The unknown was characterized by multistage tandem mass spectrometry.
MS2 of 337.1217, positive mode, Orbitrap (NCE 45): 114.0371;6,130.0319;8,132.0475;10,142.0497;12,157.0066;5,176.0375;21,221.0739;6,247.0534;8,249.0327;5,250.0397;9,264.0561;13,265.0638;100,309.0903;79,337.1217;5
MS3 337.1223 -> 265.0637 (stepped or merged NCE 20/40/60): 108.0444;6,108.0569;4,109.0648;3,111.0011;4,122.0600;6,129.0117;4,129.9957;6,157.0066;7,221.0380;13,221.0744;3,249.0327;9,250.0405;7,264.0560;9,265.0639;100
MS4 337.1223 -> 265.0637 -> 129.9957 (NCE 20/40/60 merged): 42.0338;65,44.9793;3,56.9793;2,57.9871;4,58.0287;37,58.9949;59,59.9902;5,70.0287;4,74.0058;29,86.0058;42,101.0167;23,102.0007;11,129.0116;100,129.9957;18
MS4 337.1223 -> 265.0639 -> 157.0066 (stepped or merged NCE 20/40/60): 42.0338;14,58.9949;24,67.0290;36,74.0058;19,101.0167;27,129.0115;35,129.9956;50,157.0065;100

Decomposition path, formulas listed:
C16H21N2O4S+ -(C4H8O)-> C12H13N2O3S+
1. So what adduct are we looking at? [M+H]+
2. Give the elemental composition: C16H20N2O4S
3. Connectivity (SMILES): CCOC(=O)c1sc(=Nc2ccc(OC)cc2)n(CCO)c1C
